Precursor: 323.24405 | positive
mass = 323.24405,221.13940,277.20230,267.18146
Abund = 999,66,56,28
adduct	[M+H]+
neutral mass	322.2369
formula	C17H30N4O2
fragments	277.20230 C15H25N4O+; 221.13940 C11H17N4O+
smiles	CCOCc1nnc(N2CCC(C3CCOC3)C2)n1CC(C)C
instrument	Orbitrap ID-X
collision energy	20% (normalized)
